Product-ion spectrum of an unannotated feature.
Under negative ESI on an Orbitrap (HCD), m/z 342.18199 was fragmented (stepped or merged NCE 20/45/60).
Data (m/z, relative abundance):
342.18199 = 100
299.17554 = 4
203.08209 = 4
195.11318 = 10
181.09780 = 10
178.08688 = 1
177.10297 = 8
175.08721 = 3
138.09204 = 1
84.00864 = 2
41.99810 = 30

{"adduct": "[M-H]-", "fragments": "203.08209 C11H11N2O2-; 195.11318 C10H15N2O2-; 181.09780 C9H13N2O2-; 177.10297 C10H13N2O-; 41.99810 CNO-", "formula": "C19H25N3O3", "rdbe": "9", "groups": "amide, imide, urea, benzene ring", "smiles": "N1C(=O)N(CC(=O)NCc2ccc(C)cc2)C(=O)C12CCCCC2C"}
